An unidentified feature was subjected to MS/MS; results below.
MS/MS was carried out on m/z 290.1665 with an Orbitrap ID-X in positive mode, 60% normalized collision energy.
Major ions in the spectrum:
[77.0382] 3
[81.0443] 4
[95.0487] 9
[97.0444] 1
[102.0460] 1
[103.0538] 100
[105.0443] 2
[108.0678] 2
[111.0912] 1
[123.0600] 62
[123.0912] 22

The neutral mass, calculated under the [M+H]+ assumption, is 290.1665 - 1.0073 = 289.1592 Da.
Candidate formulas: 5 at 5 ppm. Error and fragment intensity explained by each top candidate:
C8H22ClF2N7 -0.4 ppm, 1%
C16H20FN3O +0.6 ppm, 100%
C18H24ClN -1.7 ppm, 50%
C13H21F2N3O2 -3.3 ppm, 51%
C19H19N3 +4.6 ppm, 65%
Discriminating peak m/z 123.0600: C16H20FN3O explains as C8H8F+; C19H19N3 has no candidate.
Fragments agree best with C16H20FN3O, which has 8 rings plus double bonds and a +0.6 ppm error.
Main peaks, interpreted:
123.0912 C7H11N2+, loss of C9H10FNO
123.0600 C8H8F+, loss of C8H13N3O
103.0538 C8H7+, loss of C8H14FN3O
81.0443 C4H5N2+, loss of C12H16FNO
77.0382 C6H5+, loss of C10H16FN3O; phenyl
Annotation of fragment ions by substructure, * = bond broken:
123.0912 *Cn1cc(C(C)C)cn1
123.0600 *C(C)c1ccc(F)cc1
103.0538 *c1ccc(C(*)C)cc1
81.0443 *Cn1cc(*)cn1
Compound: CC(C)c1cnn(CC(=O)NC(C)c2ccc(F)cc2)c1; Formula: C16H20FN3O
